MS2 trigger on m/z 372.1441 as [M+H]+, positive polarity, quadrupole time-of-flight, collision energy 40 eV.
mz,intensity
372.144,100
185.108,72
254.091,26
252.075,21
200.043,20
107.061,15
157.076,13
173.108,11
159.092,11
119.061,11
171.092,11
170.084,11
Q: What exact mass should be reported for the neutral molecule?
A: 371.1358
Q: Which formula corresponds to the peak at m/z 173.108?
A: C11H13N2+
Q: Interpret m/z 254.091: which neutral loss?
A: C7H6N2
Q: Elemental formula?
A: C19H16F3N5
Q: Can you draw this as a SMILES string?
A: N#Cc1ccc(C(F)(F)F)nc1N1CCC(c2nc3ccccc3[nH]2)CC1
